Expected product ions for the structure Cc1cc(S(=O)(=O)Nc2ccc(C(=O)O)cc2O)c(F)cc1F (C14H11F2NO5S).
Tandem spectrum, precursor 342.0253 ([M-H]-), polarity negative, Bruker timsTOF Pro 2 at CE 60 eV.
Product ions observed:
- {87.023, 46} C7H3-
- {106.029, 70} C6H4NO-
- {107.030, 999} C7H4F-
- {127.037, 320} C7H5F2-
CCS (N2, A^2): 179.7
